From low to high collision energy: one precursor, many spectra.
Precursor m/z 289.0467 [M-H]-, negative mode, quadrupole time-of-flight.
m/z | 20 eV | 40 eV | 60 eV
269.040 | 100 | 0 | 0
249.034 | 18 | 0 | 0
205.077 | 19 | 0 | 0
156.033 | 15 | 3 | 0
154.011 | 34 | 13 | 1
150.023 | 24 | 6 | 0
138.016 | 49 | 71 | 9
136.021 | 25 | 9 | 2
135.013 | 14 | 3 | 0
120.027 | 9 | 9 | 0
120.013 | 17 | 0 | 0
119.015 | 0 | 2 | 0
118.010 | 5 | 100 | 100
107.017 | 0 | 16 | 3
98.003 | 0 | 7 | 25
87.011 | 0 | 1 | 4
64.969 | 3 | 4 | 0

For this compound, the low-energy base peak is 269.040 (C11H10FN2O3S-) and the high-energy base peak is 118.010 (C7HFN-).
Assign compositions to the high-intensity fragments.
269.040 C11H10FN2O3S-; 249.034 C11H9N2O3S-; 150.023 C4H8NO3S-; 138.016 C7H2F2N-; 135.013 C4H7O3S-; 120.013 C3H6NO2S-; 118.010 C7HFN-; 107.017 C3H7O2S-
MolecularFormula:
C11H12F2N2O3S
Putative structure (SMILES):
CCC(CO)NS(=O)(=O)c1c(F)cc(C#N)cc1F
What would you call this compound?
4-cyano-2,6-difluoro-N-[(2R)-1-hydroxybutan-2-yl]benzene-1-sulfonamide
